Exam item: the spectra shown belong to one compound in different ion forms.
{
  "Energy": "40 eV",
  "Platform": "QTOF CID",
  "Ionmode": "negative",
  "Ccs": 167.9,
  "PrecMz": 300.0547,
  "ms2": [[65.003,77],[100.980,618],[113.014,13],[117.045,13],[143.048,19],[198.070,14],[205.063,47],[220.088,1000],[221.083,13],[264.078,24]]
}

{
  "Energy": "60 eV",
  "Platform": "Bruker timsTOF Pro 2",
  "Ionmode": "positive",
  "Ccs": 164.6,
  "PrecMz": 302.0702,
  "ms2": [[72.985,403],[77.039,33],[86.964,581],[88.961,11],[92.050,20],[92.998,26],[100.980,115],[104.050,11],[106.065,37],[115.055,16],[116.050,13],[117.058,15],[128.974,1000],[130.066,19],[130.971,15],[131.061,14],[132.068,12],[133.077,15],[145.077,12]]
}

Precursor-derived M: 301.0620 from 300.0547 as [M-H]-; 301.0629 from 302.0702 as [M+H]+.
Formula	C15H12ClN3O2
Fragments	from the [M+H]+ precursor, 128.974 C5H2ClO2+; 100.980 C4H2ClO+; 77.039 C6H5+; 72.985 C3H2Cl+
Smiles	Cc1cc(NC(=O)c2ccoc2Cl)n(-c2ccccc2)n1
Name	2-chloro-N-(3-methyl-1-phenyl-1H-pyrazol-5-yl)furan-3-carboxamide
